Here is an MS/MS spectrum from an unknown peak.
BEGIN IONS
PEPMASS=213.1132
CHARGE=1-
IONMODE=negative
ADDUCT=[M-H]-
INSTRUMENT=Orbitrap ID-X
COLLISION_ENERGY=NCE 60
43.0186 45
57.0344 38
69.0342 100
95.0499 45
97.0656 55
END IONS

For [M-H]- the neutral molecule weighs 213.1132 + 1.0073 = 214.1205.
One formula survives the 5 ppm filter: C11H18O4, -0.2 ppm off, RDBE 3.
Reading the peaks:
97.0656 C6H9O-, loss of C5H8O3
95.0499 C6H7O-, loss of C5H10O3
69.0342 C4H5O-, loss of C7H12O3
57.0344 C3H5O-, loss of C8H12O3
43.0186 C2H3O-, loss of C9H14O3
Explained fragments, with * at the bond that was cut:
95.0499 *CCCC=CC(*)=O
57.0344 *CCC(*)=O
The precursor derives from (E)-2-Undecenedioic acid (C11H18O4), SMILES O=C(O)C=CCCCCCCCC(=O)O.
To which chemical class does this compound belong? Lipids and lipid-like molecules > Fatty Acyls > Fatty acids and conjugates
